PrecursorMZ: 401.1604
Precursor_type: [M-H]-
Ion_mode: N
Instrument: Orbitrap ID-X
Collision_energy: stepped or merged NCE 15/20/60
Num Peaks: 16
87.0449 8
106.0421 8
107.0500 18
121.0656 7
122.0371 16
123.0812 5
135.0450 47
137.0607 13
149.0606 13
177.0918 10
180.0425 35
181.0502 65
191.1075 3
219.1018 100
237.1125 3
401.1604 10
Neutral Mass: 402.1679
Precursor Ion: C22H25O7-
Fragments: 219.1018 C13H15O3-; 181.0502 C9H9O4-; 180.0425 C9H8O4-; 135.0450 C8H7O2-; 107.0500 C7H7O-
Formula: C22H26O7
Rdbe: 10
Class: Azaphilones
Groups: ester; ketone; phenol; alcohol; methoxy; benzene ring
Smiles: CCCC1=CC2=C(CO1)C(=O)C(C)(OC(=O)c1c(C)cc(OC)cc1O)C(O)C2
